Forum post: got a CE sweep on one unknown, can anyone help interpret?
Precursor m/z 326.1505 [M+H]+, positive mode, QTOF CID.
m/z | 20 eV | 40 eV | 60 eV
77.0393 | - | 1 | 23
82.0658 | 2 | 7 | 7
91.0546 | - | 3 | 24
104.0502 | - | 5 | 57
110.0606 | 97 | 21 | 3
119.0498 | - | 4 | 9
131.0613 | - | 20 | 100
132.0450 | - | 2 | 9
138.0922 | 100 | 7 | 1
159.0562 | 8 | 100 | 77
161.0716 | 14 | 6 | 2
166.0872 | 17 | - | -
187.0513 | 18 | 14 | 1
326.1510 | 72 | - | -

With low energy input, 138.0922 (C8H12NO+) is the prominent product ion; with high energy input, 131.0613 (C8H7N2+) is.
Q: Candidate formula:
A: C18H19N3O3
Q: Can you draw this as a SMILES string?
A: c1cc(-c2noc(Cc3c(CC)noc3CC)n2)cc2c1OCC2
